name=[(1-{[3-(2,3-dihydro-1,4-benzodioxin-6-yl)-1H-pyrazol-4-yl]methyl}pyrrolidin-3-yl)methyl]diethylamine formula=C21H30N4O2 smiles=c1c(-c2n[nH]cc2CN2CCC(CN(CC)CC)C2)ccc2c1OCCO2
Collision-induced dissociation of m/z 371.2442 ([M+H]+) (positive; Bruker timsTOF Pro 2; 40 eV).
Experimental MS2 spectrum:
mz | I(rel) [%] | ion
84.081 | 9 | C5H10N+
86.097 | 9 | C5H12N+
157.171 | 33 | C9H21N2+
159.056 | 4 | C9H7N2O+
185.074 | 2 | 
187.052 | 2 | C10H7N2O2+
188.071 | 8 | 
198.056 | 3 | C12H8NO2+
215.082 | 100 | C12H11N2O2+
245.102 | 2 | 
CCS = 280.1
